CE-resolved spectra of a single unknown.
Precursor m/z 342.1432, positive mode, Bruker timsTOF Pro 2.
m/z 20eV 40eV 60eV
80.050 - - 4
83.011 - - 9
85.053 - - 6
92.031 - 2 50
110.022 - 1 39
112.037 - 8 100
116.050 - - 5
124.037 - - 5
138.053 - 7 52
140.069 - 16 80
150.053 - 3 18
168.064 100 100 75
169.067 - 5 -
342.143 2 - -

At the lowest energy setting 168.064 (C6H9F3NO+) is the base peak; at the highest, 112.037 (C3H5F3N+) is.
ADDUCT	[M+H]+
FORMULA	C16H18F3N3O2
SMILES	CN(Cc1cccc(C#N)c1)C(=O)C1COCCN1CC(F)(F)F
